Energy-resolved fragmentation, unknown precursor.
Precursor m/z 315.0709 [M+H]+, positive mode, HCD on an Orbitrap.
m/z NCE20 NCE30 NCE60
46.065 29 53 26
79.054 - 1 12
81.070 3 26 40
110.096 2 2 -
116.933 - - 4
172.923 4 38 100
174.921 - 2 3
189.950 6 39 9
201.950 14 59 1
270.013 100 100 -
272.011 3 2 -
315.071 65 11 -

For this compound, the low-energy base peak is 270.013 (C11H13BrNO2+) and the high-energy base peak is 172.923 (C5H2BrO2+).
For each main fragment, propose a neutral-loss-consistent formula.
270.013 C11H13BrNO2+; 201.950 C6H5BrNO2+; 189.950 C5H5BrNO2+; 172.923 C5H2BrO2+; 81.070 C6H9+; 79.054 C6H7+; 46.065 C2H8N+
What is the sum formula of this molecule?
C13H19BrN2O2
Canonical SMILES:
CN(C)C1(CNC(=O)c2ccc(Br)o2)CCCC1
